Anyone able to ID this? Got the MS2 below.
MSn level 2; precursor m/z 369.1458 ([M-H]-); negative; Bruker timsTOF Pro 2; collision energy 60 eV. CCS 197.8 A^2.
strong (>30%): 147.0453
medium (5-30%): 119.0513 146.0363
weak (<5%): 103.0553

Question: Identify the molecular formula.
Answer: C20H22N2O5
Question: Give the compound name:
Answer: 2-[6,7-dimethoxy-2-(6-methylpyridine-2-carbonyl)-1,2,3,4-tetrahydroisoquinolin-1-yl]acetic acid
Question: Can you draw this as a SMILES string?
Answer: COc1cc2c(cc1OC)C(CC(=O)O)N(C(=O)c1cccc(C)n1)CC2
